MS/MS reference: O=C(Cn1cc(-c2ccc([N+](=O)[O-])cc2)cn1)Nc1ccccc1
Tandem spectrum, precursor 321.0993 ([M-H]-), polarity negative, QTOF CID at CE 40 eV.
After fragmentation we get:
148.041 / 100% | 188.047 / 28% C9H6N3O2- | 202.066 / 31%
